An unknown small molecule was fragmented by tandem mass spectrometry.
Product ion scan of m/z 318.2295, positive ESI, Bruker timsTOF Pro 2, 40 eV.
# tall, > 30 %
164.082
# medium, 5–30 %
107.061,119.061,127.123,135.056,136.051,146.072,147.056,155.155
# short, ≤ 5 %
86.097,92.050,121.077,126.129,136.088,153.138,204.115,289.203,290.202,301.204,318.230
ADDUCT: [M+H]+
FORMULA: C17H27N5O
SMILES: O=C(c1cn[nH]c1C1CCNC1)N1CCC(N2CCCCC2)C1
